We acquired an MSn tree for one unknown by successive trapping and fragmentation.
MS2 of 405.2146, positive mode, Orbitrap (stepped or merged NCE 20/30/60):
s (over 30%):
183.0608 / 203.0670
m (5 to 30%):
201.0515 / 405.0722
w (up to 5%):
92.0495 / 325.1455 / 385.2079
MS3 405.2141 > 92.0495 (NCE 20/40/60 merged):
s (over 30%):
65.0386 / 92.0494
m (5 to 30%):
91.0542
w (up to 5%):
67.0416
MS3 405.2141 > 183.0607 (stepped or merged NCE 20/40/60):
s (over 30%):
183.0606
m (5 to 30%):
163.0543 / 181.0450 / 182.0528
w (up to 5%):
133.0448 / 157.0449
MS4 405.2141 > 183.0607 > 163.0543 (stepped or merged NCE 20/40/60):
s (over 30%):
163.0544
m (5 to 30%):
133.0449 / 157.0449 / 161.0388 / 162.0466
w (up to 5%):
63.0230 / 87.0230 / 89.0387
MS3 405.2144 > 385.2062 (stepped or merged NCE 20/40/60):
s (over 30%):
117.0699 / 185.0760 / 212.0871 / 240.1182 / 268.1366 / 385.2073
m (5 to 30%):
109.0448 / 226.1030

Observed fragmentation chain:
C26H27F2N2+ -(C13H19FN2)-> C13H8F+ -(FH)-> C13H7+
C26H27F2N2+ -(FH)-> C26H26FN2+
Note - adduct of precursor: [M+H]+. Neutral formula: C26H26F2N2. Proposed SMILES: Fc1ccc(C(c2ccc(F)cc2)N2CCN(CC=Cc3ccccc3)CC2)cc1. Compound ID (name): flunarizine.
